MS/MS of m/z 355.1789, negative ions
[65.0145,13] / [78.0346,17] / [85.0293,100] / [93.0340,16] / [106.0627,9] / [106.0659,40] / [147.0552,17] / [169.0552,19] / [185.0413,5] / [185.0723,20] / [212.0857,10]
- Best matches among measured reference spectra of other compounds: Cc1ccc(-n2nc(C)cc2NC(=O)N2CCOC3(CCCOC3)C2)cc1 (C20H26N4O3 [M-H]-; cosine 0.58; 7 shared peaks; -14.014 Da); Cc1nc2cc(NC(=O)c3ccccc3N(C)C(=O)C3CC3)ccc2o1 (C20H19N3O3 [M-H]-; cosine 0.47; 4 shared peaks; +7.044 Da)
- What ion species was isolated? [M-H]-
- Which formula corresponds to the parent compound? C19H24N4O3
- Annotate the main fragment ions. 185.0723 C11H9N2O-; 106.0659 C7H8N-; 93.0340 C6H5O-; 85.0293 C4H5O2-; 78.0346 C5H4N-; 65.0145 C3HN2-
- Elucidated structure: Cc1ccc(-n2nc(C)cc2NC(=O)N2CCOC3(CCOC3)C2)cc1
- MS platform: Bruker timsTOF Pro 2
- Collision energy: 60 eV
- CCS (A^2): 203.1
